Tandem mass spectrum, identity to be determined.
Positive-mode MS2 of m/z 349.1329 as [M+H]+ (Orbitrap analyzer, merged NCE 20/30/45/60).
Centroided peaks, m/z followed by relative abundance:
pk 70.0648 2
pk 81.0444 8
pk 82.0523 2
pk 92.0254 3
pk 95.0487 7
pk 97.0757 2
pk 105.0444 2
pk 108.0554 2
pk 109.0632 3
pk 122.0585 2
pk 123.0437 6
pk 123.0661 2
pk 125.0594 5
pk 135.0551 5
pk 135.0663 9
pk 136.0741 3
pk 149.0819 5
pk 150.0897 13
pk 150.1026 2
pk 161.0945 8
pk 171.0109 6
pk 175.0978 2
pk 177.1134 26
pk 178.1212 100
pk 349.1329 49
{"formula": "C16H20N4O3S", "groups": "methoxy, aniline nitrogen, sulfonamide, benzene ring, pyrrolidine, pyrimidine", "smiles": "COc1ccc(S(=O)(=O)NCc2ccnc(N3CCCC3)n2)cc1"}
